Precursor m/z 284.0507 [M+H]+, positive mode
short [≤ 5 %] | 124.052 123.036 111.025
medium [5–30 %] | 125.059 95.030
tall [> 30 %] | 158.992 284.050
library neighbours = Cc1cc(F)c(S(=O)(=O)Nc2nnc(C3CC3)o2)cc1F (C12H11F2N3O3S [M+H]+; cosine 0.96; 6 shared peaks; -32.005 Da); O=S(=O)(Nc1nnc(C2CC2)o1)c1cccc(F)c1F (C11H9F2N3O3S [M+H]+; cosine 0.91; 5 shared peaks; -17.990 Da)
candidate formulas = C10H9N3O7 (-2.2 ppm), C11H10FN3O3S (+2.6 ppm), C11H13N3O2S2 (-5.3 ppm), C14H9N3O2S (+6.6 ppm); 45 CHNOPSFCl formulas within 10 ppm
formula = C11H10FN3O3S
fragments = 158.992 C6H4FO2S+, 95.030 C6H4F+
smiles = n1nc(NS(=O)(=O)c2ccccc2F)oc1C1CC1
instrument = Bruker timsTOF Pro 2
collision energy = 20 eV
